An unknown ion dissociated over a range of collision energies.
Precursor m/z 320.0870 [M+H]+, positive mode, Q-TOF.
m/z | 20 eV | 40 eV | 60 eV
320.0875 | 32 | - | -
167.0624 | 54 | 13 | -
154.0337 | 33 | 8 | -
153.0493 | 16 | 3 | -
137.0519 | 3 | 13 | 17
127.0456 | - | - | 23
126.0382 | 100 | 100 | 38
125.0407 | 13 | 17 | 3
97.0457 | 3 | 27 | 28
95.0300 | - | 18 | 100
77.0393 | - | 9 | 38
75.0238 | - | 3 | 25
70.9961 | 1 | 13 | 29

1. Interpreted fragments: 167.0624 C8H8FN2O+, 127.0456 C6H9NS+, 125.0407 C7H6FO+, 97.0457 C6H6F+, 95.0300 C6H4F+
2. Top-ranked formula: C15H14FN3O2S
3. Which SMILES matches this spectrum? CCc1nc(Cc2nc(COc3ccccc3F)no2)cs1
